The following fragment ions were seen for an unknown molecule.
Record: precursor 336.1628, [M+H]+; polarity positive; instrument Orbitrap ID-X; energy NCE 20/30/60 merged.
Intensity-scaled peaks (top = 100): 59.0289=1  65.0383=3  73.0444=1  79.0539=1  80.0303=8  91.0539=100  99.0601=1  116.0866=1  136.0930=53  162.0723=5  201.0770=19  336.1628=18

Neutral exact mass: 335.1558. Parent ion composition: C16H20F2N5O+. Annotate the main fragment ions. 201.0770 C10H9N4O+, 136.0930 C6H12F2N+, 91.0539 C7H7+. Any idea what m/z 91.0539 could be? C7H7+. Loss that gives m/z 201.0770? C6H11F2N. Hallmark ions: 91.0539 = benzyl/tropylium. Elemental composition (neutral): C16H19F2N5O. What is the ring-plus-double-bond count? 9. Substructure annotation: urea; benzene ring; piperidine. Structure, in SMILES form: O=C(Nc1cn(Cc2ccccc2)nn1)N1CCCCC1C(F)F.
